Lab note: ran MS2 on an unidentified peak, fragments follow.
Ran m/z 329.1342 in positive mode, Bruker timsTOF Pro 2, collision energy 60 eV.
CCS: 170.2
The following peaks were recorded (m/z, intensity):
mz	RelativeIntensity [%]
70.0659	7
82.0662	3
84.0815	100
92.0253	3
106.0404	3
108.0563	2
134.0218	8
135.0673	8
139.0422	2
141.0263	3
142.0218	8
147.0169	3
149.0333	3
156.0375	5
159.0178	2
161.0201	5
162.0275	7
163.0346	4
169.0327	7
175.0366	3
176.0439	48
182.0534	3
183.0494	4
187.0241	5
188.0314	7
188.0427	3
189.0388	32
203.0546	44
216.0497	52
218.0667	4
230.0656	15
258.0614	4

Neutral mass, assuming [M+H]+: 329.1342 - 1.0073 = 328.1269 Da.
Accurate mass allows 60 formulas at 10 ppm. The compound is C13H15F3N6O (+3.0 ppm, 8 rings plus double bonds).
Explained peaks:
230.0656 C8H7F3N5+, loss of C5H9NO
218.0667 C7H7F3N5+, loss of C6H9NO
216.0497 C7H5F3N5+, loss of C6H11NO
189.0388 C6H4F3N4+, loss of C7H12N2O
187.0241 C6H2F3N4+, loss of C7H14N2O
84.0815 C5H10N+, loss of C8H6F3N5O
70.0659 C4H8N+, loss of C9H8F3N5O; pyrrolinium (proline/pyrrolidine immonium)
Observed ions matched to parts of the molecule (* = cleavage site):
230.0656 *CN(C)c1cc(C(F)(F)F)nc2ncnn12
218.0667 *N(C)c1cc(C(F)(F)F)nc2ncnn12
216.0497 *N(C)c1cc(C(F)(F)F)nc2ncnn12
189.0388 *c1cc(C(F)(F)F)nc2ncnn12
Solution: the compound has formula C13H15F3N6O and SMILES CN(CC(=O)N1CCCC1)c1cc(C(F)(F)F)nc2ncnn12.
